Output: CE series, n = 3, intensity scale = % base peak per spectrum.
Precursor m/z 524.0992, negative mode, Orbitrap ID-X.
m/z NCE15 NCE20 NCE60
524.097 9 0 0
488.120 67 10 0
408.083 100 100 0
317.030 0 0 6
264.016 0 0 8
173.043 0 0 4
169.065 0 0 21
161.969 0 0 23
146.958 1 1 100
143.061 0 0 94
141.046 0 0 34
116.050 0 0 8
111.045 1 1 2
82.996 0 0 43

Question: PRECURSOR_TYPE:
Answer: [M+Cl]-
Question: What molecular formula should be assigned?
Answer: C25H23N5O2S2
Question: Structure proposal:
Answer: N#Cc1ccc2c(c1)CN(S(=O)(=O)c1cccs1)C(Cc1ccccc1)CN2Cc1cnc[nH]1
